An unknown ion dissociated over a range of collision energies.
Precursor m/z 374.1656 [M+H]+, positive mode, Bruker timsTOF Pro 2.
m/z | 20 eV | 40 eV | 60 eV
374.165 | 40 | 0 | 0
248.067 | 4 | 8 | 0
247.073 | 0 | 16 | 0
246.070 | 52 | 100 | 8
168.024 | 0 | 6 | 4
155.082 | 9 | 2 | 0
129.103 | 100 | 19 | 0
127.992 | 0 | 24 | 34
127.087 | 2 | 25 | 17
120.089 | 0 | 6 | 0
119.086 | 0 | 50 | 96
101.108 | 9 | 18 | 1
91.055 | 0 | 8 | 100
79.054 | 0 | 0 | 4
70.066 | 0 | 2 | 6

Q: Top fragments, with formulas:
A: 246.070 C12H12N3OS+, 129.103 C6H13N2O+, 127.992 C3H2N3OS+, 127.087 C6H11N2O+, 119.086 C9H11+, 101.108 C5H13N2+
Q: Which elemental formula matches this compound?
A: C18H23N5O2S
Q: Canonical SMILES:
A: CN1CCCN(C(=O)Nc2nnc(C(C)(C)c3ccccc3)s2)CC1=O
